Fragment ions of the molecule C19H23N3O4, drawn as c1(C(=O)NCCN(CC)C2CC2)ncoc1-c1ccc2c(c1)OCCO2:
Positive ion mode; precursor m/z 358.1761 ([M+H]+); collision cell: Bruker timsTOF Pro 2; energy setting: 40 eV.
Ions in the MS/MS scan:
112.113,"37"
137.035,"31"
147.045,"34"
163.040,"36"
173.036,"29"
174.056,"242"
201.067,"53"
202.051,"654"
217.062,"70"
220.061,"67"
229.062,"821"
230.048,"749"
245.093,"73"
273.087,"1000"
CCS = 184.2
